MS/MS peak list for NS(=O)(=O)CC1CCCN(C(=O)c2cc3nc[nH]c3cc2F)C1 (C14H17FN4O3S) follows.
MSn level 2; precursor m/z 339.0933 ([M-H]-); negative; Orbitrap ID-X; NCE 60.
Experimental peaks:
61.9701 (486), 63.9619 (157), 78.9728 (331), 79.9806 (999), 134.0279 (128), 135.0358 (260), 170.0352 (150), 184.0508 (80), 190.0414 (85), 204.0571 (203), 258.1040 (453), 274.0990 (86)
